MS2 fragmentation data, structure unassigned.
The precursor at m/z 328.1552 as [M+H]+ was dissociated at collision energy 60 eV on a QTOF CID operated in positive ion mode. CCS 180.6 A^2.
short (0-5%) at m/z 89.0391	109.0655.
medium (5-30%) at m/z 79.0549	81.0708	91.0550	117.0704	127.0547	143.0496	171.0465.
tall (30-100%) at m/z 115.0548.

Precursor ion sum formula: C19H22NO4+. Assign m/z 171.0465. C11H7O2+. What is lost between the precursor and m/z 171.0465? C8H15NO2. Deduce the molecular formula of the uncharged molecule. C19H21NO4. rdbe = 10. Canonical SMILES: c1cc(C(=O)NC2(CC(=O)OC)CCCC2)cc(-c2ccoc2)c1.
